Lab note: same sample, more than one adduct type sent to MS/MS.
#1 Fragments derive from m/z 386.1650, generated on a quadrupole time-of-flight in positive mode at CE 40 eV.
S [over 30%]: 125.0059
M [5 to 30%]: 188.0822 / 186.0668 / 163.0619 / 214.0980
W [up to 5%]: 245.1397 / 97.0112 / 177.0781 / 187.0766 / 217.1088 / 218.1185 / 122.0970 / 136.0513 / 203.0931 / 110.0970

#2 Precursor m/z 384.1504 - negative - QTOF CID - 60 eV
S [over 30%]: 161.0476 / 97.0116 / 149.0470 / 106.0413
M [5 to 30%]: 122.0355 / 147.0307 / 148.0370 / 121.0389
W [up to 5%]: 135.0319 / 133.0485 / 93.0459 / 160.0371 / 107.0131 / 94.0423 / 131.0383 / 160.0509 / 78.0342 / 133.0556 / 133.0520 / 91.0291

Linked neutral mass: 385.1577 from 386.1650 as [M+H]+, 385.1577 from 384.1504 as [M-H]-
FORMULA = C19H23N5O2S
FRAGMENTS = from the [M+H]+ precursor, 214.0980 C12H12N3O+; 188.0822 C10H10N3O+; 186.0668 C10H8N3O+; 163.0619 C7H7N4O+; 125.0059 C6H5OS+
SMILES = Cc1cscc1C(=O)NC(C)C1CCN(c2ncnc3onc(C)c23)CC1
